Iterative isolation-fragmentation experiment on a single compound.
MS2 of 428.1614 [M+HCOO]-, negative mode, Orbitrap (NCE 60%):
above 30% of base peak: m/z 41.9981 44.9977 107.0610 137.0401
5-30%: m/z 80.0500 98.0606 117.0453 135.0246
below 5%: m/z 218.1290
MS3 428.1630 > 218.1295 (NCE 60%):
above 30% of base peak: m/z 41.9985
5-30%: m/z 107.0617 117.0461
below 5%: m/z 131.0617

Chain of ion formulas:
C22H23FN3O5- -(C10H7FO4)-> C12H16N3O-
Question: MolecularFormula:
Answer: C21H22FN3O3
Question: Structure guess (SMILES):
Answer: c1(N2CCC(C(N)=O)CC2)ccccc1NC(=O)C1Cc2cc(F)ccc2O1
